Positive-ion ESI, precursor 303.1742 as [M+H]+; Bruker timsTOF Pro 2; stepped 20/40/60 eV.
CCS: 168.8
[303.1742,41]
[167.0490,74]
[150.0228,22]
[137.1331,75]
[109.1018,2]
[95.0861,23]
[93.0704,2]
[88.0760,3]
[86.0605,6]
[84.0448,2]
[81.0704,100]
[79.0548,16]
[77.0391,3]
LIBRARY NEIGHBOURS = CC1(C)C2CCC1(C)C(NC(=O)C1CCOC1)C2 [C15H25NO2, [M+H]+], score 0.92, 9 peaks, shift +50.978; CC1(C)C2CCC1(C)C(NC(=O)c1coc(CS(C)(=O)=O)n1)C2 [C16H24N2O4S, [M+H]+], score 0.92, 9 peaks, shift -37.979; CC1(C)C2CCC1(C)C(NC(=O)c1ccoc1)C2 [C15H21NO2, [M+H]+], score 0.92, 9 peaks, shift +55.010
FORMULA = C14H26N2O3S
PRECURSOR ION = C14H27N2O3S+
SMILES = CC1(C)C2CCC1(C)C(NS(=O)(=O)N1CCOCC1)C2
